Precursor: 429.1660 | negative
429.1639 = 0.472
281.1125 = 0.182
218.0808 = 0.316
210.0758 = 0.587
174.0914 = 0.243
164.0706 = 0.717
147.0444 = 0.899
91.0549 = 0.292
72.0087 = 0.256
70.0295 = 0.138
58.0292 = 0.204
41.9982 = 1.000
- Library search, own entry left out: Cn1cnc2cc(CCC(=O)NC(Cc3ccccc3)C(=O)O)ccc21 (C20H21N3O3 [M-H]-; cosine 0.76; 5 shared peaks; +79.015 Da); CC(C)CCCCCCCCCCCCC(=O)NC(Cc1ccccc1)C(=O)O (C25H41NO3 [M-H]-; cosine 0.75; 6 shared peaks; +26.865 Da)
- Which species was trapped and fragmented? [M-H]-
- Formula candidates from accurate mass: C23H24F6O (+0.3 ppm), C23H25ClF2N4 (-0.7 ppm), C22H26N2O7 (-1.7 ppm); 87 CHNOPSFCl formulas within 5 ppm
- Write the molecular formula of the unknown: C22H26N2O7
- Determine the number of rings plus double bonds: 11
- Please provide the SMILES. COc1cc(C(=O)NCCC(=O)NC(Cc2ccccc2)C(=O)O)cc(OC)c1OC
- Which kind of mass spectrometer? Orbitrap ID-X, MSn scans merged into one pseudo-MS2
- Which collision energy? stepped or merged NCE 20/30/40/60
